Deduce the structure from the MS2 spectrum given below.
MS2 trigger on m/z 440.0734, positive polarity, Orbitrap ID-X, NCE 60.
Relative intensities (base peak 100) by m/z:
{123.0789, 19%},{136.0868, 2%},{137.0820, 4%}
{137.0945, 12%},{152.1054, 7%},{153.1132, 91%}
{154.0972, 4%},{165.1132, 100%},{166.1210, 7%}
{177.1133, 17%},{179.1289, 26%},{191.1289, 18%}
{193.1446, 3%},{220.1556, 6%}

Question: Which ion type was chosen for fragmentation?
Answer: [M+H]+
Question: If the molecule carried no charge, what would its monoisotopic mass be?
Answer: 439.0678
Question: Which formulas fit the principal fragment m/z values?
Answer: 179.1289 C9H15N4+; 165.1132 C8H13N4+; 153.1132 C7H13N4+
Question: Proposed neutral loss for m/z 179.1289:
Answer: C8H8BrNO2S
Question: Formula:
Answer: C17H22BrN5O2S
Question: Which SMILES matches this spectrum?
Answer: Cc1cc(N(C)C)nc(N2CCN(S(=O)(=O)c3ccc(Br)cc3)CC2)n1
